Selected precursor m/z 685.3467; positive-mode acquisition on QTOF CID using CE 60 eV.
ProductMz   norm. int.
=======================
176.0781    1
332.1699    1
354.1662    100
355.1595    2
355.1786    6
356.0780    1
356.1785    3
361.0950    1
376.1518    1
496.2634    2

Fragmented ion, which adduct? [2M+Na]+
Anyone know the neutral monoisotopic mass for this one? 331.1784
Elemental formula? C19H25NO4
Label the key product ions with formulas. 354.1662 C19H25NNaO4+
